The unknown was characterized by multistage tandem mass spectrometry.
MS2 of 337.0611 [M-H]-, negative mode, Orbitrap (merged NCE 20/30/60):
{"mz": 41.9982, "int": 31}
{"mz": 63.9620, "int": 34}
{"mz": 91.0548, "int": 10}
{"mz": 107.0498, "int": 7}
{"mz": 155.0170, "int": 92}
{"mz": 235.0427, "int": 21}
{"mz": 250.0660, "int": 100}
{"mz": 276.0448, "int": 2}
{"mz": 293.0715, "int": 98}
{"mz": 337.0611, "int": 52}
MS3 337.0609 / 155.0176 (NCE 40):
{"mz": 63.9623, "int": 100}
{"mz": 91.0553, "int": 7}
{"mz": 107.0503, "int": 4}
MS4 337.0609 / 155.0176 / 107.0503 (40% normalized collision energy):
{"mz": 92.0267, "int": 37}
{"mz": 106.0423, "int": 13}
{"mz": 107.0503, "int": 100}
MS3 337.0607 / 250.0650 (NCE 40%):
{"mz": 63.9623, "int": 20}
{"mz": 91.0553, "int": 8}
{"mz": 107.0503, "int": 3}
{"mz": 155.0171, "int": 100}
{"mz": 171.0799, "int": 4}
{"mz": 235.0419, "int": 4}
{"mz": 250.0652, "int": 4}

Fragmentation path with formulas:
C13H13N4O5S-, minus C6H6N4O3 gives C7H7O2S-, minus OS gives C7H7O-
C13H13N4O5S-, minus C2HNO3 gives C11H12N3O2S-
Question: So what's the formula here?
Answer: C13H14N4O5S
Question: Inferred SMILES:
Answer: Cc1cc(S(=O)(=O)Nc2cnn(CC(N)=O)c2)ccc1C(=O)O
